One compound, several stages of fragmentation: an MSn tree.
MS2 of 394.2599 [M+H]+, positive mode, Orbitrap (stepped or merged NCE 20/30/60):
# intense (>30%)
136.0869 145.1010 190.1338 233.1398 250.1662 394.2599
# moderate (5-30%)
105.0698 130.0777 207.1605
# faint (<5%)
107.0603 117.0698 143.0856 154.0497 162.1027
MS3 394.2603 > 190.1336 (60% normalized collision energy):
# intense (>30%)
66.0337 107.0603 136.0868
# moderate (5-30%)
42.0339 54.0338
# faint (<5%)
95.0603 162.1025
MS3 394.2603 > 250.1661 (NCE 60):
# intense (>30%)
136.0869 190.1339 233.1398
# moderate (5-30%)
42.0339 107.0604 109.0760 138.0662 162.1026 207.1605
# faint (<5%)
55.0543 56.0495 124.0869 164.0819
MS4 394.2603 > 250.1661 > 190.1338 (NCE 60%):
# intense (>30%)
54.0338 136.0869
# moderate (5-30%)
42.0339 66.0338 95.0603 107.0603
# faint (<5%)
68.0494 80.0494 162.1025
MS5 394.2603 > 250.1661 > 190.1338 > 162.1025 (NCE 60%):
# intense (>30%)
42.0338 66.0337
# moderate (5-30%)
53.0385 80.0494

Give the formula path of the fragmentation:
C23H32N5O+ -(C12H16N2O)-> C11H16N3+
C23H32N5O+ -(C11H12)-> C12H20N5O+ -(CH4N2O)-> C11H16N3+ -(C2H4)-> C9H12N3+
FORMULA: C23H31N5O
SMILES: Cc1ccc2c(c1)C(NC(=O)NC1CCN(c3cc(C)nc(C)n3)CC1)CCC2
